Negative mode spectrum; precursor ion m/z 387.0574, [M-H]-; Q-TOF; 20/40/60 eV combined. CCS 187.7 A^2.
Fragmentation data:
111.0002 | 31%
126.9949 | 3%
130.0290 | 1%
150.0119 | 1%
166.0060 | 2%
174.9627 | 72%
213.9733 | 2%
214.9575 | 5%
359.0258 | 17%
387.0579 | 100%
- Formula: C19H17ClN2O3S
- Compound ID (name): 5-[(4-chlorobenzenesulfonyl)methyl]-3-(1-phenylcyclobutyl)-1,2,4-oxadiazole
- Please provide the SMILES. O=S(=O)(Cc1nc(C2(c3ccccc3)CCC2)no1)c1ccc(Cl)cc1
